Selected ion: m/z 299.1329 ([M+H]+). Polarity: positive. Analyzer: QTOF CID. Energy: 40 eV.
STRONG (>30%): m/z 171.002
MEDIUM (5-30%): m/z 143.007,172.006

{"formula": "C15H20ClFN2O", "fragments": "171.002 C8H5ClFO+; 143.007 C7H5ClF+", "rdbe": "6", "groups": "amide, secondary amine, benzene ring, piperidine, aryl fluoride, aryl chloride", "smiles": "CNCC1CCN(C(=O)c2cc(C)c(F)cc2Cl)CC1"}
